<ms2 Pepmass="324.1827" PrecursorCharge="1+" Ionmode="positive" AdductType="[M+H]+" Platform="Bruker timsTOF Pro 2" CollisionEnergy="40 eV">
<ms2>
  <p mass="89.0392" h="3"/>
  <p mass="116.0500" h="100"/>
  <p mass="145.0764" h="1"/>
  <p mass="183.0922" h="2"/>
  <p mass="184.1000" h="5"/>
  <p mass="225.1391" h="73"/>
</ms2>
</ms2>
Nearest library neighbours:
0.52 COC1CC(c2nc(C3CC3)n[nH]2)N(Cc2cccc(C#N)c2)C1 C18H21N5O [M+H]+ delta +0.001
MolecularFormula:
C18H21N5O
Major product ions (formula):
225.1391 C15H17N2+; 184.1000 C12H12N2+; 116.0500 C8H6N+; 89.0392 C7H5+
Give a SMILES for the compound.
N1(Cc2ccc(C#N)cc2)CCC(C2CC2)C1c1n[nH]c(=O)n1C
